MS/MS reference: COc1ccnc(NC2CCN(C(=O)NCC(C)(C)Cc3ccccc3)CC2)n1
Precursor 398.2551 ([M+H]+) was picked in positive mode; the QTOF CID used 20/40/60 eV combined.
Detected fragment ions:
Tall (over 30%): 235.1198 [C11H15N4O2+] 398.2557 [C22H32N5O2+]
Medium (5 to 30%): 84.0818 [C5H10N+] 126.0670 [C5H8N3O+] 164.0829 [C8H10N3O+] 209.1403 [C10H17N4O+]
Short (up to 5%): 109.0407 [C5H5N2O+] 192.1139 [C10H14N3O+] 207.0883 [C9H11N4O2+]
